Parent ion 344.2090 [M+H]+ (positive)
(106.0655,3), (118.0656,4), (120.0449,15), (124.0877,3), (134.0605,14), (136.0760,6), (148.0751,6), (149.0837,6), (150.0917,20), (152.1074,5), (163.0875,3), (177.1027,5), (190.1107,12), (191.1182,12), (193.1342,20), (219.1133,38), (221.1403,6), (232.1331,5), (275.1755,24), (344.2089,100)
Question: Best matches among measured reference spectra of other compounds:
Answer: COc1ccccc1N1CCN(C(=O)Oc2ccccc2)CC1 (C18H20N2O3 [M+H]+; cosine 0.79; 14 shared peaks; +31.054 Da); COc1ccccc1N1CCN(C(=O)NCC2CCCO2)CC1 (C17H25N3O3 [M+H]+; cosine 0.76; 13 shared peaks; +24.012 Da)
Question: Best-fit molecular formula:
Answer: C18H25N5O2
Question: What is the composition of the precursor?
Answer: C18H26N5O2+
Question: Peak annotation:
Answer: 275.1755 C16H23N2O2+, 219.1133 C12H15N2O2+, 193.1342 C11H17N2O+, 191.1182 C11H15N2O+, 190.1107 C9H12N5+, 150.0917 C9H12NO+, 134.0605 C8H8NO+, 120.0449 C7H6NO+
Question: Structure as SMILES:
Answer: COc1ccccc1N1CCN(C(=O)C(C(C)C)n2cncn2)CC1
Question: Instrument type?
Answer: Bruker timsTOF Pro 2
Question: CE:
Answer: stepped 20/40/60 eV
Question: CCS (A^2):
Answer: 181.6
